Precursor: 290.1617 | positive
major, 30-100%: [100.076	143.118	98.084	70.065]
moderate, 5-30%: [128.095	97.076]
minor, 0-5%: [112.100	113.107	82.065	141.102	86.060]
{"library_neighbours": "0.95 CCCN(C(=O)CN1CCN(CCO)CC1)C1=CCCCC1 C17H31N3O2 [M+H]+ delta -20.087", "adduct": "[M+H]+", "formula": "C14H19N5O2", "fragments": "143.118 C7H15N2O+; 113.107 C6H13N2+; 112.100 C6H12N2+; 100.076 C5H10NO+; 98.084 C5H10N2+; 97.076 C5H9N2+; 82.065 C5H8N+; 70.065 C4H8N+", "smiles": "OCCN1CCN(Cc2nc(-c3cccnc3)no2)CC1", "instrument": "Bruker timsTOF Pro 2", "collision_energy": "40 eV", "ccs": "173.5"}
